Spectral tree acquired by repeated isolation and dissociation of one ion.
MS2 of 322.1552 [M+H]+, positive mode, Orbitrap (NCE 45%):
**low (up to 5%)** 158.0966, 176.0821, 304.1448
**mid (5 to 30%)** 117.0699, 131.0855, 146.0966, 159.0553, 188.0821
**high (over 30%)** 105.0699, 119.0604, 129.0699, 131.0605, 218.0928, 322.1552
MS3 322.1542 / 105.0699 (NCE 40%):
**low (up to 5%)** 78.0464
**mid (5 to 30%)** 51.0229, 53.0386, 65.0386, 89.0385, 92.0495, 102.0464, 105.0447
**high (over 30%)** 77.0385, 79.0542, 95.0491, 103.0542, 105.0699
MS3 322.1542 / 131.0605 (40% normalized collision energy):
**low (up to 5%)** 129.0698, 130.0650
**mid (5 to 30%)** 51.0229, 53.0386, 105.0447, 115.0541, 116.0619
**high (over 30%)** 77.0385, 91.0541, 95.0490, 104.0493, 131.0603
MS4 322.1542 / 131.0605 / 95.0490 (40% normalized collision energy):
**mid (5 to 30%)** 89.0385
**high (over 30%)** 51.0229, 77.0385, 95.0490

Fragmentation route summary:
C19H20N3O2+, minus C11H11N3O2 gives C8H9+
C19H20N3O2+, minus C11H13NO2 gives C8H7N2+
Q: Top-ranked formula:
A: C19H19N3O2
Q: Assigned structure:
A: O=C(Cn1cnc2ccccc21)NCC1Cc2ccccc2CO1
